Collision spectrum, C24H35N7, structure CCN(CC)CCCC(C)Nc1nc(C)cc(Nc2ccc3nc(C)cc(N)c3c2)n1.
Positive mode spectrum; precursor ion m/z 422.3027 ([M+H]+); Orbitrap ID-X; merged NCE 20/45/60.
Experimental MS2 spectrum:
High (above 30% of base peak):
349.2143 / 293.1519 / 281.1518 / 422.3033
Mid (5-30%):
86.0962 / 142.1590
